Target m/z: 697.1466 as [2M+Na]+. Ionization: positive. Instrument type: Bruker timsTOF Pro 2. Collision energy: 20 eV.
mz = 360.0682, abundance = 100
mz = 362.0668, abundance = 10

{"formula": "C16H16FNO4S", "rdbe": "9"}
